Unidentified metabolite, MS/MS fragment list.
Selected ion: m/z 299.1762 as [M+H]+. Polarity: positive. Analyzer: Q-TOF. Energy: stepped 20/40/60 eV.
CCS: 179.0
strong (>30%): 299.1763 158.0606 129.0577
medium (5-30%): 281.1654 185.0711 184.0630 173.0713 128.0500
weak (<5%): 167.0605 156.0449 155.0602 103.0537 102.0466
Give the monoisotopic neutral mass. 298.1681. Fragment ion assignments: 281.1654 C18H21N2O+, 158.0606 C10H8NO+, 129.0577 C9H7N+. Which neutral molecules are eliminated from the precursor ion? H2O (water) to 281.1654. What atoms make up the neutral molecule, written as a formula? C18H22N2O2. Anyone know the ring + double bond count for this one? 9. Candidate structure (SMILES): O=C(NCC1(O)CCCCCC1)c1cccc2ncccc12.
